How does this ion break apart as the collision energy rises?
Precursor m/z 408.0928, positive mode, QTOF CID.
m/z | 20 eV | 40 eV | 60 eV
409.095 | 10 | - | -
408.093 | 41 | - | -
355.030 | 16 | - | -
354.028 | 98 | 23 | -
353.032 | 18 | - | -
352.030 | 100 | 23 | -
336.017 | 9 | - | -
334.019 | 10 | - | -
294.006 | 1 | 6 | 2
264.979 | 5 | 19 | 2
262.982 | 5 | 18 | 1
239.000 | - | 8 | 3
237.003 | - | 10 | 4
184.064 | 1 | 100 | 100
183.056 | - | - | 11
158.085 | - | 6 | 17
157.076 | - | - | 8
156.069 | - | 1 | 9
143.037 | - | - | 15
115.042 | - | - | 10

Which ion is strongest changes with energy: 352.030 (C14H15BrN3O3+) at the low end, 184.064 (C11H8N2O+) at the high end.
Adduct: [M+H]+
Fragments: 352.030 C14H15BrN3O3+; 262.982 C11H8BrN2O+; 184.064 C11H8N2O+; 183.056 C11H7N2O+; 158.085 C10H10N2+
Formula: C18H22BrN3O3
Smiles: Cc1cc(C(=O)NCCC(=O)OC(C)(C)C)nn1-c1ccc(Br)cc1
